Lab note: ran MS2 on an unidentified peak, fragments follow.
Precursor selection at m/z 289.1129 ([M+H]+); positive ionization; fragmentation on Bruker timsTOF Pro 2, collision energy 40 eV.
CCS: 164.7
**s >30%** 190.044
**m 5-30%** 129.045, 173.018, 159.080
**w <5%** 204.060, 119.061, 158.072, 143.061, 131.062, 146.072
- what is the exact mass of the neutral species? 288.1045
- Calculated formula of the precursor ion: C14H17N4OS+
- Annotate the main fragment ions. 204.060 C10H10N3S+; 190.044 C9H8N3S+; 173.018 C9H5N2S+; 129.045 C8H5N2+
- Interpret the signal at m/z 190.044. C9H8N3S+
- Fragment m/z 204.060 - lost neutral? C4H7NO
- Which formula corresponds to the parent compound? C14H16N4OS
- Calc. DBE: 9
- Groups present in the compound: amide, thioether, benzene ring, pyrimidine
- Please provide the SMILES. C=CCNC(=O)CSCc1nc(N)c2ccccc2n1
